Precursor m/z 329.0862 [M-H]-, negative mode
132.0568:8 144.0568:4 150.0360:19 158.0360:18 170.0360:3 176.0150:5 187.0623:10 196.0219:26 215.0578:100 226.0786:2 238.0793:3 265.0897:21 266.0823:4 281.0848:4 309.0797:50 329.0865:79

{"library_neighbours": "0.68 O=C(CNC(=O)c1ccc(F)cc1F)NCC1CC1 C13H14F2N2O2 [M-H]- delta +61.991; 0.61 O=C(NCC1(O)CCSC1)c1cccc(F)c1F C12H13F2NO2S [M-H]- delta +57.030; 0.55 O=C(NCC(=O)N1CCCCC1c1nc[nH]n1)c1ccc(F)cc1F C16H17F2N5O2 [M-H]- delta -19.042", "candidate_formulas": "C9H17F6N2O2P (+0.9 ppm), C19H14N4S (-1.3 ppm), C16H12F2N4O2 (+2.0 ppm); 78 CHNOPSFCl formulas within 10 ppm", "formula": "C16H12F2N4O2", "fragments": "309.0797 C16H10FN4O2-; 265.0897 C15H10FN4-; 215.0578 C10H7N4O2-; 196.0219 C9H4F2NO2-; 150.0360 C8H5FNO-", "neutral_losses": "FH (hydrogen fluoride) to 309.0797", "smiles": "O=C(CNC(=O)c1ccc(F)cc1F)Nc1ccc2c[nH]nc2c1", "instrument": "Bruker timsTOF Pro 2", "collision_energy": "20 eV"}
